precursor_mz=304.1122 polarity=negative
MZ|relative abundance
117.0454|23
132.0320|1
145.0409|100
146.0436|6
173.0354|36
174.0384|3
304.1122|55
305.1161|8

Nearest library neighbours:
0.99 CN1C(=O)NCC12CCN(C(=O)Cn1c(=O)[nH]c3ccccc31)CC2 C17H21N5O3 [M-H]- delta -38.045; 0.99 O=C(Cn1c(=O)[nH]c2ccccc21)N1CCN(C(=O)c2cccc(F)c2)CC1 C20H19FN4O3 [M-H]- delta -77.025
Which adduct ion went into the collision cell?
[M-H]-
What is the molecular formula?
C15H19N3O2S
Determine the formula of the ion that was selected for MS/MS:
C15H18N3O2S-
Structure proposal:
CSC1CCN(C(=O)Cn2c(=O)[nH]c3ccccc32)CC1
Instrument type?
Bruker timsTOF Pro 2
Which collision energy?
stepped 20/40/60 eV
CCS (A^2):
164.8
